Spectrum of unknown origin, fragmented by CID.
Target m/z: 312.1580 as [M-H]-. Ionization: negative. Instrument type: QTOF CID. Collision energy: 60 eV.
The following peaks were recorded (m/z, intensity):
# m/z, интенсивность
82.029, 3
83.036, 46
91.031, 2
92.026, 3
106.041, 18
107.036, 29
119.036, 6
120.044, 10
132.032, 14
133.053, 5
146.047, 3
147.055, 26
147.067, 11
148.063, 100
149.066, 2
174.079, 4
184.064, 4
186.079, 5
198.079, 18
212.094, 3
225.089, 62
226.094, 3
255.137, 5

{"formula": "C15H19N7O", "smiles": "Cc1cc(NC2CCC(Cc3nnc(C)o3)C2)n2ncnc2n1"}
